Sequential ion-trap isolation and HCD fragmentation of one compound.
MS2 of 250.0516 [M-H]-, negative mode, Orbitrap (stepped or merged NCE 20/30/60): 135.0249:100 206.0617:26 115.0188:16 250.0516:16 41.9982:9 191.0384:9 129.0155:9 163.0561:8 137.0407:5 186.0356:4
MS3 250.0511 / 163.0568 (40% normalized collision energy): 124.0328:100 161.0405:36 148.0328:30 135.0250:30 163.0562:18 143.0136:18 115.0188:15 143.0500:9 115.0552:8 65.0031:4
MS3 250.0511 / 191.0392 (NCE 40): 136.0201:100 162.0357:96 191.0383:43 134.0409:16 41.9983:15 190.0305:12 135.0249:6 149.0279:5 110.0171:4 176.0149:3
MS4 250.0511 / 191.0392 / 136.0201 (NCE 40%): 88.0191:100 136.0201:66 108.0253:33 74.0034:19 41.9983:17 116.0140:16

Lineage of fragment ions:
C12H9FNO4-, minus C2H3O2 gives C10H6FNO2-
1. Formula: C12H10FNO4
2. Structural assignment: O=C(NC(C)C(=O)O)c1cc2cc(F)ccc2o1
